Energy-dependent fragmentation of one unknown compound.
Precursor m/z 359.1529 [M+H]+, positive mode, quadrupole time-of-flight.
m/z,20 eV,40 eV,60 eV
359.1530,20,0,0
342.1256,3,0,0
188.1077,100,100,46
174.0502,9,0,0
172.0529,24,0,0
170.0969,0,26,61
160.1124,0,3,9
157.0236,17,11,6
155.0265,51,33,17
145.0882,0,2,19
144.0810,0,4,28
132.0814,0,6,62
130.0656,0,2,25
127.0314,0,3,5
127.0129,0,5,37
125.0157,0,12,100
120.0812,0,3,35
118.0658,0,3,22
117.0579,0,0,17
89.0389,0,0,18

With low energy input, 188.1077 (C12H14NO+) is the prominent product ion; with high energy input, 125.0157 (C7H6Cl+) is.
Fragments	188.1077 C12H14NO+; 172.0529 C8H11ClNO+; 170.0969 C12H12N+; 155.0265 C8H8ClO+; 145.0882 C10H11N+; 144.0810 C10H10N+; 132.0814 C9H10N+; 130.0656 C9H8N+
Formula	C20H23ClN2O2
Smiles	COc1cccc(Cl)c1CNC(C)c1cccc(N2CCCC2=O)c1
Name	1-[3-(1-{[(2-chloro-6-methoxyphenyl)methyl]amino}ethyl)phenyl]pyrrolidin-2-one
